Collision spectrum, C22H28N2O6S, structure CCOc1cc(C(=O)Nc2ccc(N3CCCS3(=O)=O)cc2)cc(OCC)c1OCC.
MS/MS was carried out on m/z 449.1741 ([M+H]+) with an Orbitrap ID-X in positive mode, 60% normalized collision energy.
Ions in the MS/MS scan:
M/Z	Relative	Ion
109.028	1.000
127.039	0.663
135.044	0.389
153.018	0.380
155.070	0.194
181.049	0.422
209.080	0.665	C11H13O4+
211.053	0.292	C9H11N2O2S+
